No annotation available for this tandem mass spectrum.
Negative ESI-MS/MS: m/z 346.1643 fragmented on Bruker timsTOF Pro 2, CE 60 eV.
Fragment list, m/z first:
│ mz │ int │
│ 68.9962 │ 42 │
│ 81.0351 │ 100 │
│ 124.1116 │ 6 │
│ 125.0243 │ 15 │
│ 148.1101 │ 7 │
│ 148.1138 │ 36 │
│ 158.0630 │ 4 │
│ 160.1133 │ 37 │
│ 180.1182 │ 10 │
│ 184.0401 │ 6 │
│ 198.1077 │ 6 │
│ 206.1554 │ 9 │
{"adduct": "[M-H]-", "neutral_mass": "347.1708", "precursor_ion": "C17H23F3NO3-", "fragments": "206.1554 C13H20NO-, 180.1182 C11H15FN-, 160.1133 C11H14N-, 125.0243 C6H5O3-, 124.1116 C8H14N-, 81.0351 C5H5O-, 68.9962 CF3-", "formula": "C17H24F3NO3", "rdbe": "5", "groups": "carboxylic acid; amide; pyrrolidine; trifluoromethyl", "smiles": "O=C(CC1(C(=O)O)CC1)N1CC(C2CCCCC2)CC1C(F)(F)F"}
